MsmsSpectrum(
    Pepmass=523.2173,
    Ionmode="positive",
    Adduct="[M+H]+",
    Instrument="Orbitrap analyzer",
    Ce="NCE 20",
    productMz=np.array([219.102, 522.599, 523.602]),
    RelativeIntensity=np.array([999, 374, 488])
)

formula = C26H34O11
precursor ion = C26H35O11+
fragments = 219.102 C13H15O3+
